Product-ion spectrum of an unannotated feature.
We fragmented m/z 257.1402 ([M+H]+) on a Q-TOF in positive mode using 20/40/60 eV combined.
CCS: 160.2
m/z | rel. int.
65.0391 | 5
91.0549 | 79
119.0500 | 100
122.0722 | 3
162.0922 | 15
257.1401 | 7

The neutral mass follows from [M+H]+ as 257.1402 - 1.0073 = 256.1329 Da.
Entry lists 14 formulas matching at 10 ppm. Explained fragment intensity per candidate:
C14H16N4O +2.0 ppm, 100%
C11H17FN4O2 -2.5 ppm, 100%
C12H21N2O2P -4.5 ppm, 100%
C8H18F2N4O3 -6.9 ppm, 98%
Tied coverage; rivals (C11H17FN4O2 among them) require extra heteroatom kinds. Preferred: C14H16N4O, +2.0 ppm, RDBE 9.
Breaking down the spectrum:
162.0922 C10H12NO+, loss of C4H5N3
122.0722 C6H8N3+, loss of C8H9NO
119.0500 C8H7O+, loss of C6H10N4
91.0549 C7H7+, loss of C7H10N4O
Fragments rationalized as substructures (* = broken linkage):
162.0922 *CCNC(=O)c1ccccc1C
122.0722 *CCNc1cnccn1
119.0500 *C(=O)c1ccccc1C
91.0549 *c1ccccc1C
Correct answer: Cc1ccccc1C(=O)NCCNc1cnccn1 with formula C14H16N4O
